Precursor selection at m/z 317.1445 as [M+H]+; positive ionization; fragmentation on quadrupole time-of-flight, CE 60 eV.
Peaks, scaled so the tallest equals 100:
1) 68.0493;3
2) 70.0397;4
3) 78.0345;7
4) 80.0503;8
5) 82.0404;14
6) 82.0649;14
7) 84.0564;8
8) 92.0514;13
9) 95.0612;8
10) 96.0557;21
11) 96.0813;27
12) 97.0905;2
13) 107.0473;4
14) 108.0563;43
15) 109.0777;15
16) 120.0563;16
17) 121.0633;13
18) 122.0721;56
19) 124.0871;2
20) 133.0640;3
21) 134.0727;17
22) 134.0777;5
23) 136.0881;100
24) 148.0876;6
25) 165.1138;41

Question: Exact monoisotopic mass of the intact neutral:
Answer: 316.1372
Question: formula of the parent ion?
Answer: C11H16F3N8+
Question: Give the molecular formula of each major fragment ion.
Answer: 165.1138 C8H13N4+; 136.0881 C7H10N3+; 134.0727 C7H8N3+; 122.0721 C6H8N3+; 120.0563 C6H6N3+; 108.0563 C5H6N3+; 96.0813 C6H10N+; 96.0557 C4H6N3+
Question: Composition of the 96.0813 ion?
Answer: C6H10N+
Question: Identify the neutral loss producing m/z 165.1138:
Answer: C3H3F3N4
Question: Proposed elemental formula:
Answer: C11H15F3N8
Question: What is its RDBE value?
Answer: 7
Question: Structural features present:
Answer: tertiary amine, piperidine, trifluoromethyl
Question: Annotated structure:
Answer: FC(F)(F)Cn1nnnc1CN1CCCCC1c1nc[nH]n1
